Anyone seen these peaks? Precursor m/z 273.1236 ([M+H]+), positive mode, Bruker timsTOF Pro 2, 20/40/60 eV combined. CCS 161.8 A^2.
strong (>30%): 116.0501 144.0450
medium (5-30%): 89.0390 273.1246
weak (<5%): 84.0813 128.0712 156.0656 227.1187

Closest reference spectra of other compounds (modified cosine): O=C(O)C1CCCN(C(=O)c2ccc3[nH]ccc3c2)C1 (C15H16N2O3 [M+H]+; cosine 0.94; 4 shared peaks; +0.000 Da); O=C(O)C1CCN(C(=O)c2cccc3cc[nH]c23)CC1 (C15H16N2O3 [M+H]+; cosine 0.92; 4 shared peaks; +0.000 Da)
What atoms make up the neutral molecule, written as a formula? C15H16N2O3
Q: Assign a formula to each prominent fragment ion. 227.1187 C14H15N2O+; 144.0450 C9H6NO+; 116.0501 C8H6N+
Calc. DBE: 9
Name: 1-(1H-indole-5-carbonyl)-3-methylpyrrolidine-3-carboxylic acid
Canonical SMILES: CC1(C(=O)O)CCN(C(=O)c2ccc3[nH]ccc3c2)C1
